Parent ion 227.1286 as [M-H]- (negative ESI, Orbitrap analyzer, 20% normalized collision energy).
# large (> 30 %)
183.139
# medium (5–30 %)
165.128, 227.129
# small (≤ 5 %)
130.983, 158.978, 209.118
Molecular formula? C12H20O4. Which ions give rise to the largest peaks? 183.139 C11H19O2-, 165.128 C11H17O-. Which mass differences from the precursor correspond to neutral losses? CO2 (carbon dioxide) to 183.139. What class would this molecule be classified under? Lipids and lipid-like molecules > Fatty Acyls > Fatty acids and conjugates. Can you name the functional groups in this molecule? carboxylic acid; long alkyl chain. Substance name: Traumatic acid. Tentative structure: O=C(O)C=CCCCCCCCCC(=O)O. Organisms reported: Meehania urticifolia.
